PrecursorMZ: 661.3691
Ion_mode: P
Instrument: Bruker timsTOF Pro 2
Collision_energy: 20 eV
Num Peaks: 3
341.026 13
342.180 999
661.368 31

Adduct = [2M+Na]+
Neutral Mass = 319.1896
Formula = C17H25N3O3
